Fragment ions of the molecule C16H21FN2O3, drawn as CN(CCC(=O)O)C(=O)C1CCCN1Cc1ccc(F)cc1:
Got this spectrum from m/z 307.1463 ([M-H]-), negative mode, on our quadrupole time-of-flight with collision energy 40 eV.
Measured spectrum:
+++ (30-100%): 72.0455 | ++ (5-30%): 95.0302; 102.0558; 134.0410; 136.0578; 150.0734; 162.0730; 235.1258
